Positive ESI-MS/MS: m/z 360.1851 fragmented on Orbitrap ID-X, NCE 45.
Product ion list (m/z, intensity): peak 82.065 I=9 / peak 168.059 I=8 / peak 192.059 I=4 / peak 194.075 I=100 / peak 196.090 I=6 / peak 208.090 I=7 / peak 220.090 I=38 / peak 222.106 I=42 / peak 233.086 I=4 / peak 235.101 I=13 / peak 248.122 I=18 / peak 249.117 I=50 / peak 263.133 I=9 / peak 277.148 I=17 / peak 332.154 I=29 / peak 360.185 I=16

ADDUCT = [M+H]+
FORMULA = C18H25N5OS
SMILES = CSc1nc(C2CCC2)cc(N2CCN(Cc3cc(C)on3)CC2)n1
